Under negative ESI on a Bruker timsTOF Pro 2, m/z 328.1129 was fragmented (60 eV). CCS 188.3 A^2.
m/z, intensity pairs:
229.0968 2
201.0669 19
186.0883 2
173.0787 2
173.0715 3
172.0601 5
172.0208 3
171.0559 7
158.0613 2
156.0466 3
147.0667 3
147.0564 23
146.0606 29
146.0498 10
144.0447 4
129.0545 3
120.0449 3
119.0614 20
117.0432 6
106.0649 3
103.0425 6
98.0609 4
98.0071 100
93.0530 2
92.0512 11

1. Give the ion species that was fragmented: [M-H]-
2. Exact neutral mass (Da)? 329.1198
3. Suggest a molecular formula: C17H19N3O2S
4. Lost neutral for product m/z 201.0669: C6H9NS
5. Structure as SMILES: C1CCC1C(=O)Nc1cccc(CNC(=O)c2cnc(C)s2)c1
